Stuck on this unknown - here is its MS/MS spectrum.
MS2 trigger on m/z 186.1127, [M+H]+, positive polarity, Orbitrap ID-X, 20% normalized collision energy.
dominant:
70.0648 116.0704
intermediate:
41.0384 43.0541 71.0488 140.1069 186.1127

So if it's [M+H]+, the molecule itself is 186.1127 - 1.0073 = 185.1054 Da.
The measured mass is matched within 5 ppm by C9H15NO3 alone (+1.2 ppm, RDBE 3).
Consistent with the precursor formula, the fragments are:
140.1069 C8H14NO+, loss of formic acid (or H2O + CO) (CH2O2)
116.0704 C5H10NO2+, loss of C4H6O
71.0488 C4H7O+, loss of C5H9NO2
70.0648 C4H8N+, loss of C5H8O3; pyrrolinium (proline/pyrrolidine immonium)
43.0541 C3H7+, loss of C6H9NO3
41.0384 C3H5+, loss of C6H11NO3
Identified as 1-(2-methylpropanoyl)pyrrolidine-2-carboxylic acid (C9H15NO3); SMILES: CC(C)C(=O)N1CCCC1C(=O)O
